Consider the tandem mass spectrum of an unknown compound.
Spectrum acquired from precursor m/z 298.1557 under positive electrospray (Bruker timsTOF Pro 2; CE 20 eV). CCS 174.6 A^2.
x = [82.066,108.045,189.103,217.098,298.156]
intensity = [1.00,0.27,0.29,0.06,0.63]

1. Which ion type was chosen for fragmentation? [M+H]+
2. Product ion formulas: 217.098 C12H13N2O2+, 189.103 C11H13N2O+, 108.045 C6H6NO+, 82.066 C5H8N+
3. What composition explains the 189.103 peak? C11H13N2O+
4. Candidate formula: C17H19N3O2
5. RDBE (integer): 10
6. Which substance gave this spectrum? N-[1-(2-methoxyethyl)-1H-indol-5-yl]-1-methyl-1H-pyrrole-2-carboxamide
7. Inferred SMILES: O(C)CCn1ccc2cc(NC(=O)c3cccn3C)ccc21
